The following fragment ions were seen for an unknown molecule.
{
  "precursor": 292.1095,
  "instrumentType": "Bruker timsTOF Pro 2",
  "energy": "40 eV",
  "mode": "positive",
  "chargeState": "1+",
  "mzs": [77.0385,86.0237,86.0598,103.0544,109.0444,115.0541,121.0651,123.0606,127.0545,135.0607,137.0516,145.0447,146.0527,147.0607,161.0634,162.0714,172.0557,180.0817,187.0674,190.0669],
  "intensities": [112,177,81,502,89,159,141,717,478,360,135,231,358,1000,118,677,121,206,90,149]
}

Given [M+H]+, one obtains M = 292.1095 - 1.0073 = 291.1022 Da.
Mass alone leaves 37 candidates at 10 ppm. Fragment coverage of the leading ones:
C14H14FN3O3 +1.0 ppm, 100%
C8H15FN7O2P +4.6 ppm, 100%
C12H11F2N7 -7.5 ppm, 95%
C12H13F4N3O +9.4 ppm, 79%
Parsimony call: C14H14FN3O3 (+1.0 ppm, RDBE 9) beats C8H15FN7O2P, which covers the fragments equally but needs more heteroatom kinds.
Product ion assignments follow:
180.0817 C10H11FNO+, loss of C4H4N2O2
162.0714 C10H9FN+, loss of C4H6N2O3
147.0607 C10H8F+, loss of C4H7N3O3
146.0527 C10H7F+, loss of C4H8N3O3
145.0447 C10H6F+, loss of C4H9N3O3
135.0607 C9H8F+, loss of C5H7N3O3
127.0545 C10H7+, loss of C4H8FN3O3
123.0606 C8H8F+, loss of C6H7N3O3
103.0544 C8H7+, loss of C6H8FN3O3
Substructures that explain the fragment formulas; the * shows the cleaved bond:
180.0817 *N1CC(O)CC1c1cccc(F)c1
162.0714 *C1CC(c2cccc(F)c2)N(*)C1
123.0606 *CC(*)c1cccc(F)c1
The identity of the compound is Cc1nc(C(=O)N2CC(O)CC2c2cccc(F)c2)no1, formula C14H14FN3O3.
